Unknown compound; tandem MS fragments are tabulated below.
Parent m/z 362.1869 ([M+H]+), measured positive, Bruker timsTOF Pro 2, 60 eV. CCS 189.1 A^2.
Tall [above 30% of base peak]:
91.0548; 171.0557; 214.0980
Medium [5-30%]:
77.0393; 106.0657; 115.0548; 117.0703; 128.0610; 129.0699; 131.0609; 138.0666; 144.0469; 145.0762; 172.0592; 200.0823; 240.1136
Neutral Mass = 361.1790
Precursor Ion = C22H24N3O2+
Fragments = 214.0980 C12H12N3O+, 171.0557 C10H7N2O+, 115.0548 C9H7+, 91.0548 C7H7+, 77.0393 C6H5+
Diagnostic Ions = 91.0548 = benzyl/tropylium; 77.0393 = phenyl
Formula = C22H23N3O2
Rdbe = 13
Groups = alcohol, aniline nitrogen, benzene ring, piperidine, pyrimidine
Smiles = OCC1CN(c2nccc(Oc3ccccc3)n2)CCC1c1ccccc1
